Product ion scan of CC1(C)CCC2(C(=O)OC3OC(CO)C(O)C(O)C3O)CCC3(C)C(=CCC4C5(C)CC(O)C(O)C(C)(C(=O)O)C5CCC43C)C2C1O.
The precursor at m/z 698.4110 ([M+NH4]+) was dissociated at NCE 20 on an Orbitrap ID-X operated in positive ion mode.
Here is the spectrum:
strong (>30%): 437.3049 455.3156 473.3268 501.3213
medium (5-30%): 235.1328 247.1685 249.1486 371.2582 409.3099 419.2964 483.3090
